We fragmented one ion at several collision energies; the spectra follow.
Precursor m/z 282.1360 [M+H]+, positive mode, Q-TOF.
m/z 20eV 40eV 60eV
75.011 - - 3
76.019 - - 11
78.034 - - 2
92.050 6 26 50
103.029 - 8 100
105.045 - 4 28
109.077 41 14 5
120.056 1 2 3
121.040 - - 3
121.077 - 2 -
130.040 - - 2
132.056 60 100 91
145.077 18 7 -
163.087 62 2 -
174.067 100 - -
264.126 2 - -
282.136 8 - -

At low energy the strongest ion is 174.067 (C9H8N3O+), but at high energy 103.029 (C6H3N2+) outgrows it.
{"fragments": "174.067 C9H8N3O+; 163.087 C9H11N2O+; 145.077 C9H9N2+; 132.056 C7H6N3+; 109.077 C6H9N2+; 105.045 C6H5N2+; 103.029 C6H3N2+; 92.050 C6H6N+", "formula": "C15H15N5O", "smiles": "c1ccnc(CNC(=O)CCNc2ccc(C#N)cn2)c1"}
